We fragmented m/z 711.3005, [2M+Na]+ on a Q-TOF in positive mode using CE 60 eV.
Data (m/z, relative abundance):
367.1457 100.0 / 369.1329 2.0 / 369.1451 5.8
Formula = C19H24N2O2S
Precursor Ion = C38H48N4NaO4S2+
